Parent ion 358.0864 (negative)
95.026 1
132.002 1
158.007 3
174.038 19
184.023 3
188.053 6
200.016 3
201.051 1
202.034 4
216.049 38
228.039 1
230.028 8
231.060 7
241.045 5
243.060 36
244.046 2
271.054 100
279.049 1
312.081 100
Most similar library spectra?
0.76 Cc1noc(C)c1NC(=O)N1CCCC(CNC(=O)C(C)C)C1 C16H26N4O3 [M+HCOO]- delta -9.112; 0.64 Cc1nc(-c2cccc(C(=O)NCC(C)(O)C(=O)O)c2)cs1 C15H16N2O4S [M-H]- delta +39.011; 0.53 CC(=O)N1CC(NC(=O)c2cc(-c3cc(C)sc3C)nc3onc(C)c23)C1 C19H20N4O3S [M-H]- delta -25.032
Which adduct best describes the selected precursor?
[M+HCOO]-
Candidate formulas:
C16H15N3O2S (-1.0 ppm), C24H11N (-3.0 ppm), C11H10F3N7O (-5.4 ppm), C10H20ClN3O4S (+6.0 ppm); 52 CHNOPSFCl formulas within 10 ppm
Formula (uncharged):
C16H15N3O2S
Proposed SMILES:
Cc1nc(-c2ccc(C(=O)N3CC(O)(CC#N)C3)cc2)cs1
Instrument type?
Bruker timsTOF Pro 2
Which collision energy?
stepped 20/40/60 eV
CCS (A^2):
194.5
